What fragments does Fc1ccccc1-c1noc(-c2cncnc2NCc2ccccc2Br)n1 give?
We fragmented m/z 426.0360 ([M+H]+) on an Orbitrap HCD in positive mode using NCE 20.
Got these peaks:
**major** 426.035 [C19H14BrFN5O+]
**moderate** 289.992; 168.965 [C7H6Br+]
**minor** 122.035; 257.071
